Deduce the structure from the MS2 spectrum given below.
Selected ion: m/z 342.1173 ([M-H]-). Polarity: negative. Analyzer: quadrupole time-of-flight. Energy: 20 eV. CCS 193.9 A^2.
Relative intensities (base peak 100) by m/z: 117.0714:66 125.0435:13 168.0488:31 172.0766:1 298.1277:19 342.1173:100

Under [M-H]-, neutral M equals 342.1173 + 1.0073 = 343.1246 Da.
63 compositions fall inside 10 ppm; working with C19H21NO3S (+1.1 ppm; RDBE 10).
Fragments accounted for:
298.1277 C18H20NOS-, loss of carbon dioxide (CO2)
168.0488 C8H10NOS-, loss of C11H10O2
125.0435 C7H9S-, loss of C12H11NO3
117.0714 C9H9-, loss of C10H11NO3S
Final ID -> CCc1sc(C(=O)N2CC(C(=O)O)C(c3ccccc3)C2)cc1C | C19H21NO3S
